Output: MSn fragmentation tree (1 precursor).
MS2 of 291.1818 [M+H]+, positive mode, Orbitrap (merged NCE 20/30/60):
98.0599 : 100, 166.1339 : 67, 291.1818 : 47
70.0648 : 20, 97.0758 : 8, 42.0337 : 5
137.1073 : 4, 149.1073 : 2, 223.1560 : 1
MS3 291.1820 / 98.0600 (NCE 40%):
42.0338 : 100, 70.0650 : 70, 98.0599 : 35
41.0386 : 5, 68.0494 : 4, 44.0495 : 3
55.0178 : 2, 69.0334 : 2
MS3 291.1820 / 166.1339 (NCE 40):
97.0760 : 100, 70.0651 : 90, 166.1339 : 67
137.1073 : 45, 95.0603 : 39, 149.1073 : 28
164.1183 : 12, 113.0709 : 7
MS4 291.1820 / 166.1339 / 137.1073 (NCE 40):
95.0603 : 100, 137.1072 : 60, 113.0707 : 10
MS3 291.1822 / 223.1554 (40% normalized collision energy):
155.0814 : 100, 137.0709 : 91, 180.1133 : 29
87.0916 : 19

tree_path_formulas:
C15H23N4O2+, minus C10H15N3O gives C5H8NO+
C15H23N4O2+, minus C6H7NO2 gives C9H16N3+, minus CH3N gives C8H13N2+
C15H23N4O2+, minus C4H4O gives C11H19N4O+
Q: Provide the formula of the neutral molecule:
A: C15H22N4O2
Q: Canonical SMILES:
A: Cc1cc(C2CCCN(C(=O)C3CCC(=O)N3C)C2)n[nH]1
